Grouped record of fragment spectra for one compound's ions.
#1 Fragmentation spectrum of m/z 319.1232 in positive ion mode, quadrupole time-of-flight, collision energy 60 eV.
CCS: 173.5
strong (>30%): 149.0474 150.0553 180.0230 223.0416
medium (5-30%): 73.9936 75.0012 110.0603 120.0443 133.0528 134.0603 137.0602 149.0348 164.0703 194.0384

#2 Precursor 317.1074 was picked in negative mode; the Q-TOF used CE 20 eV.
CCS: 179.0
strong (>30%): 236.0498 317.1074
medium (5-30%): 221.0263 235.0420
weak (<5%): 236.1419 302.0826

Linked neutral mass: 318.1159 from 319.1232 as [M+H]+; 318.1147 from 317.1074 as [M-H]-
FORMULA	C15H18N4O2S
FRAGMENTS	from the [M-H]- precursor, 236.0498 C10H10N3O2S-; 235.0420 C10H9N3O2S-; 221.0263 C9H7N3O2S-
SMILES	COc1ccc(-c2nnc(SC(C)CCC#N)[nH]2)c(OC)c1
